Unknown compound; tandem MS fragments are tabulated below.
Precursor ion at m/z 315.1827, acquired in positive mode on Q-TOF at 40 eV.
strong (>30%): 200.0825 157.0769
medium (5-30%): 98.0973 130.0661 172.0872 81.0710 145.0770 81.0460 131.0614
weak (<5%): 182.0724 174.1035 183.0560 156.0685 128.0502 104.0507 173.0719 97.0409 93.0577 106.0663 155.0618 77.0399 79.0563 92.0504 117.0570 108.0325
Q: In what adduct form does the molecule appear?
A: [M+H]+
Q: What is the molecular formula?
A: C17H22N4O2
Q: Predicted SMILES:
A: Cc1nn(-c2ccccc2)cc1NC(=O)NC1CCCCC1O
